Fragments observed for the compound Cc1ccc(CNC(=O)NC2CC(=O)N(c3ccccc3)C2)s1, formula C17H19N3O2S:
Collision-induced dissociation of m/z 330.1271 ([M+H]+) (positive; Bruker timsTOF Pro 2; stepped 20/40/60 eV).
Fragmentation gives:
strong (>30%): 111.027 [C6H7S+] 160.076 [C10H10NO+] 203.082 [C11H11N2O2+]
medium (5-30%): 77.039 [C6H5+] 117.058 [C8H7N+] 132.082 [C9H10N+] 232.109 [C12H14N3O2+]
